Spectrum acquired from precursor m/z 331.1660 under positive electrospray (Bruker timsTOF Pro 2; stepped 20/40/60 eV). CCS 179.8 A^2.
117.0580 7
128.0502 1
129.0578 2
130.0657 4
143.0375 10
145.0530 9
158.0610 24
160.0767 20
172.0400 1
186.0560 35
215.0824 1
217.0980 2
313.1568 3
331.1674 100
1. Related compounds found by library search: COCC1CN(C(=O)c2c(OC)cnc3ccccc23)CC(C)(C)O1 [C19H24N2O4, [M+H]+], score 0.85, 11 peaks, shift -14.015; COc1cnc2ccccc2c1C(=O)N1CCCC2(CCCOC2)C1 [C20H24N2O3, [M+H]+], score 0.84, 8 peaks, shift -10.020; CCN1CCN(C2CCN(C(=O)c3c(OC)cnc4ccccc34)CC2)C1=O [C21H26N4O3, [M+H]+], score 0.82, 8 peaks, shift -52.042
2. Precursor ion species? [M+H]+
3. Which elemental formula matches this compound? C18H22N2O4
4. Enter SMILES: COc1cnc2ccccc2c1C(=O)N(C)CC1(O)CCOCC1
